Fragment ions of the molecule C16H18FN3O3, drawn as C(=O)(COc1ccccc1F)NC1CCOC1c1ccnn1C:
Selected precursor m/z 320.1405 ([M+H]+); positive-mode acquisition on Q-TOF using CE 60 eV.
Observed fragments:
75.024 15
77.039 39
80.050 13 C5H6N+
83.061 77 C4H7N2+
94.066 12
95.030 100 C6H4F+
95.061 84
97.046 58 C6H6F+
109.040 21
109.078 15
111.056 15 C5H7N2O+
121.077 18
122.048 12
125.040 18 C7H6FO+
133.076 14 C8H9N2+
134.074 15
138.067 50
139.074 32
148.087 13 C8H10N3+
151.088 43
CCS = 175.6
